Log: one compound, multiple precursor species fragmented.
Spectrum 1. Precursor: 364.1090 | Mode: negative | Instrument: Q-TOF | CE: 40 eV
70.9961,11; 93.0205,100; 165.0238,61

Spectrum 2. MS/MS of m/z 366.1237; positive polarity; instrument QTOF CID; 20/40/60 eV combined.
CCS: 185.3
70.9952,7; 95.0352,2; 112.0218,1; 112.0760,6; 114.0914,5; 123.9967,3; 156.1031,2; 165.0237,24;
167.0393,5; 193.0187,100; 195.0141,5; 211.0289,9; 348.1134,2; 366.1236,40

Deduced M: 365.1163 from 364.1090 as [M-H]-; 365.1164 from 366.1237 as [M+H]+.
1. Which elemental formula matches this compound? C15H19N5O4S
2. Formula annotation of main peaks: from the [M-H]- precursor, 165.0238 C6H5N4S-
3. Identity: 3-{1-[4-methyl-2-(4H-1,2,4-triazol-3-yl)-1,3-thiazol-5-yl]-N-[(oxolan-2-yl)methyl]formamido}propanoic acid
4. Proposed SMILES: Cc1nc(-c2nnc[nH]2)sc1C(=O)N(CCC(=O)O)CC1CCCO1
